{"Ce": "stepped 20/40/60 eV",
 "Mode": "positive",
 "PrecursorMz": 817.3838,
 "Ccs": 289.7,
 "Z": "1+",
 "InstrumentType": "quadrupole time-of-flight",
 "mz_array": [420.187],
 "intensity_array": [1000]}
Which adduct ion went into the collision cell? [2M+Na]+
What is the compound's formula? C20H26F3N3O2
Assign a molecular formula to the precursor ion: C40H52F6N6NaO4+
Exercise: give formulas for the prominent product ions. 420.187 C20H26F3N3NaO2+
